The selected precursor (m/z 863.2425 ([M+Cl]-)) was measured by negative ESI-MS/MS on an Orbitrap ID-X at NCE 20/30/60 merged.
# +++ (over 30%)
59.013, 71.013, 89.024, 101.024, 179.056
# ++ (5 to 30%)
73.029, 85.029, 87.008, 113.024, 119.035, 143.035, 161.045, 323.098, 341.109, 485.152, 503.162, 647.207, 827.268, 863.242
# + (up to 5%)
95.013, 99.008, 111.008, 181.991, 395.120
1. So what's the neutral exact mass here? 828.2747
2. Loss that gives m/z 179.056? C24H41ClO20
3. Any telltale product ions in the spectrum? 113.024 = hexuronic-acid or hexose ring fragment, 59.013 = acetate or sugar cross-ring ion
4. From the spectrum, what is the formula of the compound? C30H52O26
5. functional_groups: alcohol, glycoside
6. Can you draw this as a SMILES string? OCC1OC(OC2(COC3(COC4(COC5(CO)OC(CO)C(O)C5O)OC(CO)C(O)C4O)OC(CO)C(O)C3O)OC(CO)C(O)C2O)C(O)C(O)C1O
7. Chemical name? 1F-Fructofuranosylnystose
